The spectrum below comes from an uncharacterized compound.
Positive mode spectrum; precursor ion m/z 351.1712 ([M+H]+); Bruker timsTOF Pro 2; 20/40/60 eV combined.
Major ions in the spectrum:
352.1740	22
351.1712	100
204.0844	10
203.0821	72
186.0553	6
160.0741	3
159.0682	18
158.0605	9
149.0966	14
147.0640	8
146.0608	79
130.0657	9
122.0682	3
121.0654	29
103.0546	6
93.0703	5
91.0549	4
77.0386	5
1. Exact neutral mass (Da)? 350.1630
2. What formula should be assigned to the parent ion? C21H23N2O3+
3. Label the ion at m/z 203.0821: C11H11N2O2+
4. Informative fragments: 91.0549 = benzyl/tropylium, 77.0386 = phenyl
5. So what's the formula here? C21H22N2O3
6. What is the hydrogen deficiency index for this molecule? 12
7. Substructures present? amide, benzene ring, pyridine
8. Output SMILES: CCOc1ccc(C(C)NC(=O)Cn2ccc(=O)c3ccccc32)cc1
